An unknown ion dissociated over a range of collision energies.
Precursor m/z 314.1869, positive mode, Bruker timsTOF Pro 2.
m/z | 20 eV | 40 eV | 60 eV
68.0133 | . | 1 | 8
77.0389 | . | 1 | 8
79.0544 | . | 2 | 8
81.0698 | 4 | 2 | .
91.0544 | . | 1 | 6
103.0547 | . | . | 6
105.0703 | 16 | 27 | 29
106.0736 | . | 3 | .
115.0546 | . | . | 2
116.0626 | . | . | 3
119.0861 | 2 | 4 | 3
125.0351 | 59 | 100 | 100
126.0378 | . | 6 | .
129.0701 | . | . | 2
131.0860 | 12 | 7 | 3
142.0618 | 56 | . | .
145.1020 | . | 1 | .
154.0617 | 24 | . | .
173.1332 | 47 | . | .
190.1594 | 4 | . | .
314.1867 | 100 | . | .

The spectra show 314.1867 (C18H24N3O2+) as the strongest signal at low energy, with 125.0351 (C5H5N2O2+) taking its place at high energy.
- What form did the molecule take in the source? [M+H]+
- Fragment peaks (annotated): 173.1332 C13H17+, 154.0617 C6H8N3O2+, 142.0618 C5H8N3O2+, 131.0860 C10H11+, 125.0351 C5H5N2O2+, 105.0703 C8H9+
- Write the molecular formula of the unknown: C18H23N3O2
- Compound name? 1-methyl-3-{2-methyl-2-[(3-methylphenyl)methyl]pyrrolidine-1-carbonyl}-1H-pyrazol-5-ol
- Inferred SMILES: Cc1cccc(CC2(C)CCCN2C(=O)c2cc(O)n(C)n2)c1
